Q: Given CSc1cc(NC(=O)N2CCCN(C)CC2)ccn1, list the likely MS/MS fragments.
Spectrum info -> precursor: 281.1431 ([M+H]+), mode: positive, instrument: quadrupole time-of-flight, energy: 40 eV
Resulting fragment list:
#MZ | Rel. Int. | label
72.0820 | 0.084 | C4H10N+
87.0926 | 0.168 | C4H11N2+
113.0717 | 0.058 | C5H9N2O+
113.1078 | 0.057 | C6H13N2+
115.1238 | 1.000 | C6H15N2+
119.0248 | 0.070 | C6H3N2O+
152.0043 | 0.164 | C6H4N2OS+
167.0279 | 0.628 | C7H7N2OS+
